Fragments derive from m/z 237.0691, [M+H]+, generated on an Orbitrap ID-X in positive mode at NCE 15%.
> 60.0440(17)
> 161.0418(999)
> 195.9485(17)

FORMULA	C11H12N2O2S
FRAGMENTS	161.0418 C10H9S+
RDBE	7
CLASS	Benzothiophenes / 1-benzothiophenes
GROUPS	urea; benzene ring; thiophene
SMILES	CC(c1cc2ccccc2s1)N(O)C(N)=O
NAME	Zileuton
